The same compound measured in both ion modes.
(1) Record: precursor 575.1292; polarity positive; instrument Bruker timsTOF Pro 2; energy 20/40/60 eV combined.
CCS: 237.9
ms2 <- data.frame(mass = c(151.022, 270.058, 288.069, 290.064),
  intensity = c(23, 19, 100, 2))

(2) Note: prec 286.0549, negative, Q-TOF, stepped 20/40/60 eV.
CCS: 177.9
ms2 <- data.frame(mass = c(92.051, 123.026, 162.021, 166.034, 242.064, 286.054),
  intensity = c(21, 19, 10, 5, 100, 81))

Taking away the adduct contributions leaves 287.0610 from 575.1292 as [2M+H]+, 287.0622 from 286.0549 as [M-H]-.
Identify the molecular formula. C15H13NO3S
Top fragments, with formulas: from the [M-H]- precursor, 242.064 C14H12NOS-, 166.034 C8H8NOS-, 123.026 C7H7S-, 92.051 C6H6N-
Translate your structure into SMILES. O=C(O)c1cccc(NC(=O)c2cc3c(s2)CCC3)c1
What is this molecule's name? 3-{4H,5H,6H-cyclopenta[b]thiophene-2-amido}benzoic acid
